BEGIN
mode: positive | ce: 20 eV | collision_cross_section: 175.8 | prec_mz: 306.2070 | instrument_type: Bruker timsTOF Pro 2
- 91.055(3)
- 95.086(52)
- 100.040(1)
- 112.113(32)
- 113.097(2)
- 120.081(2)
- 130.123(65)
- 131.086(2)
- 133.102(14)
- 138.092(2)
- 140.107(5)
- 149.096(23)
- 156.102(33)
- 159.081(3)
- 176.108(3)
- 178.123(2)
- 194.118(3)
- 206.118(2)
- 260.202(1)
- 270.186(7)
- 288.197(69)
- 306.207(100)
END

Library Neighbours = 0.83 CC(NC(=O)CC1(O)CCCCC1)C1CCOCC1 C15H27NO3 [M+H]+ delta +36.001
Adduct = [M+H]+
Formula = C18H27NO3
Precursor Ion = C18H28NO3+
Fragments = 288.197 C18H26NO2+, 270.186 C18H24NO+, 156.102 C8H14NO2+, 149.096 C10H13O+, 133.102 C10H13+, 130.123 C7H16NO+, 112.113 C7H14N+, 95.086 C7H11+
Smiles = CC(c1ccccc1)C(C)(O)C(=O)NCC1CCC(C)(C)O1
